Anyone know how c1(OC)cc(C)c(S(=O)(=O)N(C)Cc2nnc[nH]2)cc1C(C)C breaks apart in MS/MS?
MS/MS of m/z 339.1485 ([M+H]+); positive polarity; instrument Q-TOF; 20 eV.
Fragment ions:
strong (>30%): 163.113 [C11H15O+] 227.074 [C11H15O3S+] 339.149 [C15H23N4O3S+]
medium (5-30%): 111.068 [C4H7N4+] 175.029 179.108 191.119
weak (<5%): 133.102 [C10H13+]
